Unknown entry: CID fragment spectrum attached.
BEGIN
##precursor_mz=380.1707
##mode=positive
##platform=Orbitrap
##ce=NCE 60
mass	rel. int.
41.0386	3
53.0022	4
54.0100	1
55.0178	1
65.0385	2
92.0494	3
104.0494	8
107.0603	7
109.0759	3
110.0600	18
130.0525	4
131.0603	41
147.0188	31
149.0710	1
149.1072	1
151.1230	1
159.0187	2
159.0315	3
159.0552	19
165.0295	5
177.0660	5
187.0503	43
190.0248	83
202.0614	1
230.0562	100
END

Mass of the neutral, [M+H]+ basis: 380.1707 - 1.0073 = 379.1634 Da
Note: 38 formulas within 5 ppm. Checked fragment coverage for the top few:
C18H23F2N5S -2.1 ppm, 67%
C20H21N5O3 -2.7 ppm, 100%
C12H23ClFN9O2 -3.4 ppm, 75%
Selected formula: C20H21N5O3 (error -2.7 ppm, RDBE 13).
MS2 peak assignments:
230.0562 C11H8N3O3+, loss of C9H14N2
190.0248 C8H4N3O3+, loss of C12H18N2
187.0503 C10H7N2O2+, loss of C10H15N3O
147.0188 C7H3N2O2+, loss of C13H19N3O
131.0603 C8H7N2+, loss of C12H15N3O3
For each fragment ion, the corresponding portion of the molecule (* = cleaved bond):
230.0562 *C(=O)c1cnc2c(c1)c(=O)[nH]c(=O)n2C1CC1
190.0248 *C(=O)c1cnc2c(c1)c(=O)[nH]c(=O)n2*
Our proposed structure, CC(C)N(Cc1ccccn1)C(=O)c1cnc2c(c1)c(=O)[nH]c(=O)n2C1CC1, matches the formula C20H21N5O3.
